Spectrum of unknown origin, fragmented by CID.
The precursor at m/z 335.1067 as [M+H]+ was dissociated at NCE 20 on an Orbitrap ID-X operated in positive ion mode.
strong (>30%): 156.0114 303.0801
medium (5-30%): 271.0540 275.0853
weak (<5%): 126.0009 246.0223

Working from [M+H]+: M = 335.1067 - 1.0073 = 334.0994 Da.
43 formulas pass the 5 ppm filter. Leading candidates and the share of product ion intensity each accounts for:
C9H18N8O2S2 0.0 ppm, 97%
C11H21F2O7P +0.4 ppm, 74%
C8H20ClFN6O3S +1.2 ppm, 77%
C14H12F2N6O2 +1.3 ppm, 73%
C16H18N2O4S +2.1 ppm, 100%
Assigned: C16H18N2O4S; ppm error +2.1; rings + double bonds 9.
Fragment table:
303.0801 C15H15N2O3S+, loss of methanol (CH4O)
275.0853 C14H15N2O2S+, loss of C2H4O2
271.0540 C14H11N2O2S+, loss of C2H8O2
246.0223 C12H8NO3S+, loss of C4H11NO
156.0114 C6H6NO2S+, loss of C10H13NO2
126.0009 C5H4NOS+, loss of C11H15NO3
Interpreted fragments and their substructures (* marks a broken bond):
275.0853 *Cc1ncsc1C(=O)N1CC(C)Oc2ccc(*)cc21
271.0540 *Cc1ncsc1C(=O)N1CC(C)Oc2ccc(*)cc21
156.0114 *C(=O)c1scnc1COC
126.0009 *c1scnc1COC
We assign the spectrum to 6-methoxy-4-[4-(methoxymethyl)-1,3-thiazole-5-carbonyl]-2-methyl-3,4-dihydro-2H-1,4-benzoxazine, formula C16H18N2O4S, SMILES COCc1ncsc1C(=O)N1CC(C)Oc2ccc(OC)cc21.
